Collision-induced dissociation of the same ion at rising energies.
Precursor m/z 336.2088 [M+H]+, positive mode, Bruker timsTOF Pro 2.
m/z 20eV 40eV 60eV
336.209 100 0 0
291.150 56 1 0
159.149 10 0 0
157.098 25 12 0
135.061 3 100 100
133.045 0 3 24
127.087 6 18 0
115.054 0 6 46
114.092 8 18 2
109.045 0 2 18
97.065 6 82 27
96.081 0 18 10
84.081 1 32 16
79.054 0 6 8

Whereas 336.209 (C18H27FN3O2+) is the most intense fragment under gentle conditions, 135.061 (C9H8F+) prevails under harsh ones.
Assign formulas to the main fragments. 291.150 C16H20FN2O2+, 159.149 C8H19N2O+, 157.098 C7H13N2O2+, 135.061 C9H8F+, 133.045 C9H6F+, 127.087 C6H11N2O+, 115.054 C9H7+, 114.092 C6H12NO+
Formula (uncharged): C18H26FN3O2
2D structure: C1COCCC1(CNC(=O)NC1CCc2ccc(F)cc21)N(C)C
